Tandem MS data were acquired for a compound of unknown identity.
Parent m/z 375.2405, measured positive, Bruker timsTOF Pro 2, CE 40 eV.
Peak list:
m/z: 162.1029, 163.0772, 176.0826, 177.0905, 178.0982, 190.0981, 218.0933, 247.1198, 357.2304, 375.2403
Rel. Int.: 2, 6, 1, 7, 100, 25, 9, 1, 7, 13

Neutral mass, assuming [M+H]+: 375.2405 - 1.0073 = 374.2332 Da.
How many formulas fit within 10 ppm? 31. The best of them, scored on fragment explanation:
C18H35N2O4P -0.6 ppm, 91%
C20H30N4O3 +3.8 ppm, 100%
C22H31FN2O2 -10.0 ppm, 93%
Anyone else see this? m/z 218.0933 fits C11H12N3O2+ from C20H30N4O3 but nothing from C22H31FN2O2.
Note: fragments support C20H30N4O3 best. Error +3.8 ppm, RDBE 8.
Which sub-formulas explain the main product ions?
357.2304 C20H29N4O2+, loss of water (H2O)
218.0933 C11H12N3O2+, loss of C9H19NO
190.0981 C10H12N3O+, loss of C10H19NO2
178.0982 C9H12N3O+, loss of C11H19NO2
177.0905 C11H13O2+, loss of C9H18N4O
Substructure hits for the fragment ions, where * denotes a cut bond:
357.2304 *C(C)(CNC(=O)COc1nn(C)c2nc(C)cc(C)c12)C1CCCCC1
218.0933 *C(=O)COc1nn(C)c2nc(C)cc(C)c12
190.0981 *COc1nn(C)c2nc(C)cc(C)c12
178.0982 *Oc1nn(C)c2nc(C)cc(C)c12
Identified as C1CCCCC1C(C)(O)CNC(=O)COc1nn(C)c2nc(C)cc(C)c12 (molecular formula C20H30N4O3).
